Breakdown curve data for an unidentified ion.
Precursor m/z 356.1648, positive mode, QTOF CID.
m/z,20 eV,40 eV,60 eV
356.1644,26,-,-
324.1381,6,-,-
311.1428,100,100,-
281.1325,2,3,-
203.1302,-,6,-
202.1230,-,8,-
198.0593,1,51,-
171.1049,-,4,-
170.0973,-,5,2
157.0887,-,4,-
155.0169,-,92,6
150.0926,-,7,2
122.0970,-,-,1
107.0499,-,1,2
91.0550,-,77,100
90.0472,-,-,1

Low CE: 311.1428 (C15H23N2O3S+) most intense. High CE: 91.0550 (C7H7+) most intense.
{"adduct": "[M+H]+", "formula": "C16H25N3O4S", "smiles": "c1(S(=O)(=O)N(C)C)cccc(CN2CCCC2(COC)C(N)=O)c1"}
